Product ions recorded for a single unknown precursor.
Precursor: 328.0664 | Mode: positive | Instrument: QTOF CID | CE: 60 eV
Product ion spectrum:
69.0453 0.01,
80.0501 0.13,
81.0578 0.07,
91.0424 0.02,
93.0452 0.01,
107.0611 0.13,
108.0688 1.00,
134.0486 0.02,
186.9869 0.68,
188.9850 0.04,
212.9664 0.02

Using [M+H]+, the arithmetic 328.0664 - 1.0073 gives 327.0591 Da for M.
Elemental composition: C13H18BrN3O2, +2.7 ppm, RDBE 6.
Assigned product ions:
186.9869 C6H8BrN2+, loss of C7H11NO2
108.0688 C6H8N2+, loss of C7H11BrNO2
107.0611 C6H7N2+, loss of C7H12BrNO2
81.0578 C5H7N+, loss of C8H12BrN2O2
80.0501 C5H6N+, loss of C8H13BrN2O2
Substructures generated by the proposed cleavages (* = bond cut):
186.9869 *Nc1ccnc(C)c1Br
108.0688 *Nc1ccnc(C)c1*
107.0611 *Nc1ccnc(C)c1*
81.0578 *CC1(N*)CCC1
Identity: 1-(3-bromo-2-methylpyridin-4-yl)-3-[1-(methoxymethyl)cyclobutyl]urea, C13H18BrN3O2, structure COCC1(NC(=O)Nc2ccnc(C)c2Br)CCC1.
